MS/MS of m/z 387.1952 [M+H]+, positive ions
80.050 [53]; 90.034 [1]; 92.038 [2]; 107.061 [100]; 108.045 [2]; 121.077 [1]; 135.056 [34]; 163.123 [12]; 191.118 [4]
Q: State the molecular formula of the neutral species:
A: C21H27ClN4O
Q: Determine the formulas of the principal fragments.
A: 191.118 C11H15N2O+; 163.123 C10H15N2+; 135.056 C7H7N2O+; 107.061 C6H7N2+; 80.050 C5H6N+
Q: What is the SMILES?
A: C1CN(c2ccc(Cl)cc2)CC1NC(=O)c1cnn(CC(C)C)c1C1CC1
Q: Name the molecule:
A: N-[1-(4-chlorophenyl)pyrrolidin-3-yl]-5-cyclopropyl-1-(2-methylpropyl)-1H-pyrazole-4-carboxamide
Q: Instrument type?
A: Bruker timsTOF Pro 2
Q: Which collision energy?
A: 60 eV
Q: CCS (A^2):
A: 201.5
